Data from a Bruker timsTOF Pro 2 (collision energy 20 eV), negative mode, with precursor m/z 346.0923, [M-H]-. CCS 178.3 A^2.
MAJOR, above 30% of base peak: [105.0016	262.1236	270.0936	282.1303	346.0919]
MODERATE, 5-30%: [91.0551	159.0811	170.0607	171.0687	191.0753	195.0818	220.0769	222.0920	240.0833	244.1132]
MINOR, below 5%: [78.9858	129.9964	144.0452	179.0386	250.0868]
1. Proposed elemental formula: C18H18FNO3S
2. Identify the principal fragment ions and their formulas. 282.1303 C18H17FNO-, 262.1236 C18H16NO-, 222.0920 C15H12NO-, 220.0769 C15H10NO-, 171.0687 C11H9NO-, 170.0607 C11H8NO-, 105.0016 C3H5O2S-, 91.0551 C7H7-
3. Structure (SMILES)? O=C(NC(Cc1ccccc1)c1ccccc1F)C1CCS1(=O)=O
